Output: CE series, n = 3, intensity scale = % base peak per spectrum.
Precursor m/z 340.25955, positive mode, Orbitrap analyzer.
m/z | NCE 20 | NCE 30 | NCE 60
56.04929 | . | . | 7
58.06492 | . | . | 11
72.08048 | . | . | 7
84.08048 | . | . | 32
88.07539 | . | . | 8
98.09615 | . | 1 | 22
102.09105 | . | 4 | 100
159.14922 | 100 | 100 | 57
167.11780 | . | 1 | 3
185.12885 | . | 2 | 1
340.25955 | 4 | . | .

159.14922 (C8H19N2O+) is most intense at low collision energy but is overtaken by 102.09105 (C5H12NO+) at high collision energy.
{"adduct": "[M+H]+", "fragments": "159.14922 C8H19N2O+, 102.09105 C5H12NO+, 98.09615 C6H12N+, 84.08048 C5H10N+, 58.06492 C3H8N+", "formula": "C18H33N3O3", "smiles": "CC1CN(C(=O)NCC2CCOC3(CCC3)C2)CC(C)N1CCO"}
